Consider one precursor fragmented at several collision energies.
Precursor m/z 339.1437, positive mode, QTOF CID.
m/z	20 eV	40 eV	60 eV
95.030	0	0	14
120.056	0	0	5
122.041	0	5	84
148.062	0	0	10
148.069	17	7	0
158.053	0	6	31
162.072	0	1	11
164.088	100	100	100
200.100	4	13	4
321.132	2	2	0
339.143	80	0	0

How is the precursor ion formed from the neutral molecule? [M+H]+. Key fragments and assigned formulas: 158.053 C6H6F2N3+; 148.069 C5H8F2N3+; 148.062 C8H8N2O+; 122.041 C7H5FN+; 95.030 C6H4F+. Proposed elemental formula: C16H17F3N4O. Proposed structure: O=C1C(Nc2ccn(CC(F)F)n2)CCCN1c1ccccc1F.
